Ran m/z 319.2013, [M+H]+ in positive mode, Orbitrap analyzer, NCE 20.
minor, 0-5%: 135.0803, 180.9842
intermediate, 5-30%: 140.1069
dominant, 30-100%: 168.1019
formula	C18H26N2O3
fragments	168.1019 C9H14NO2+; 140.1069 C8H14NO+
groups	amide; lactam; benzene ring
smiles	CCOc1ccccc1CNC(=O)CN1CCCCCCC1=O
